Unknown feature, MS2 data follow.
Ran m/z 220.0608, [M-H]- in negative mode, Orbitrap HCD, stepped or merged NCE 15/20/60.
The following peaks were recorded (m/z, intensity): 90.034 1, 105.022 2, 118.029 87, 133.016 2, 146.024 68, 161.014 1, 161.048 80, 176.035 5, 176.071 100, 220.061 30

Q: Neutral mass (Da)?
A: 221.0688
Q: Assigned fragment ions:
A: 176.071 C10H10NO2-; 176.035 C9H6NO3-; 161.048 C9H7NO2-; 146.024 C8H4NO2-
Q: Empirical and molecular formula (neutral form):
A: C11H11NO4
Q: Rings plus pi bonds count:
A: 7
Q: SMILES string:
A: COc1cc(OC)c2[nH]c(C(=O)O)cc2c1
